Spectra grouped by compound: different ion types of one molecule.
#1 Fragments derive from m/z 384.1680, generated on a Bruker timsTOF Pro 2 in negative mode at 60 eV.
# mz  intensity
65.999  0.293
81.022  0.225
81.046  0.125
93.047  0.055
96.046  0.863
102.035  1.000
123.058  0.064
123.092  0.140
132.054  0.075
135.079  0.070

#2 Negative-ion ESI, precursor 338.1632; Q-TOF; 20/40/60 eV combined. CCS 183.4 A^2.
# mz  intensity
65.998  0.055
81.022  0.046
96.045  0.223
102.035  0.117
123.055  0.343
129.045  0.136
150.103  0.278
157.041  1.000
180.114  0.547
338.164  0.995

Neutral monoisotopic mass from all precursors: 339.1698 from 384.1680 as [M+HCOO]-; 339.1705 from 338.1632 as [M-H]-.
Question: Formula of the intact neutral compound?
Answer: C18H21N5O2
Question: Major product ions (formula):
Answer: from the [M+HCOO]- precursor, 123.092 C7H11N2-; 102.035 C7H4N-; 96.046 C5H6NO-; 81.046 C4H5N2-; 65.999 C3NO-
Question: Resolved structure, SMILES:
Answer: Cn1cc(C2(C)CN(C(=O)NCc3cccc(C#N)c3)CCO2)cn1
